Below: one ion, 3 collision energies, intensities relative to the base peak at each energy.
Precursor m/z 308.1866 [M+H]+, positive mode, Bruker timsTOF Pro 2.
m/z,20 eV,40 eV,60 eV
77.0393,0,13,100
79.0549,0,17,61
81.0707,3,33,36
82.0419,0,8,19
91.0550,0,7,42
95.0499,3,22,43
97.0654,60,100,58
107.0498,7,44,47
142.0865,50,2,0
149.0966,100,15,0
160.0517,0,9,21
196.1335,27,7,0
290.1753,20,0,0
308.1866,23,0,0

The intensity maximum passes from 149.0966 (C10H13O+) at low energy to 77.0393 (C6H5+) at high energy.
From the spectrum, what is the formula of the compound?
C17H25NO4
Assigned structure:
CC(C)(O)C(Oc1ccccc1)C(=O)NCC1CCCOC1
Compound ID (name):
3-hydroxy-3-methyl-N-[(oxan-3-yl)methyl]-2-phenoxybutanamide
